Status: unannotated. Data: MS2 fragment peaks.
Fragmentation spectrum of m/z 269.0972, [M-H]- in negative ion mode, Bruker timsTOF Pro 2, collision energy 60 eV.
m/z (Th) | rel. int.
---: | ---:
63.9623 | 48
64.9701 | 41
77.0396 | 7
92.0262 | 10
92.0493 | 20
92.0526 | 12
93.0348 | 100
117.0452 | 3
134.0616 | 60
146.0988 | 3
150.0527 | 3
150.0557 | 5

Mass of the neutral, [M-H]- basis: 269.0972 + 1.0073 = 270.1045 Da
27 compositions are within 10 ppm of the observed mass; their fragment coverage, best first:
C12H18N2O3S +2.5 ppm, 96%
C10H12F2N6O +1.5 ppm, 71%
C7H13F3N6O2 -2.7 ppm, 70%
The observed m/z 63.9623 matches O2S-, which is contained in C12H18N2O3S and absent from C10H12F2N6O.
Taking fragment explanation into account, C12H18N2O3S ranks highest (+2.5 ppm; RDBE 5).
Proposed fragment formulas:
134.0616 C8H8NO-, loss of C4H9NO2S
92.0526 C3H10NS-, loss of C9H7NO3
92.0493 C6H6N-, loss of C6H11NO3S
77.0396 C6H5-, loss of C6H12N2O3S
64.9701 HO2S-, loss of C12H16N2O
63.9623 O2S-, loss of C12H17N2O
Portions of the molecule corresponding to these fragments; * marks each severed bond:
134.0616 *c1ccc(C(=O)NC)cc1
77.0396 *c1ccc(*)cc1
In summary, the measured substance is CNC(=O)c1ccc(S(=O)(=O)NCC(C)C)cc1, of composition C12H18N2O3S.
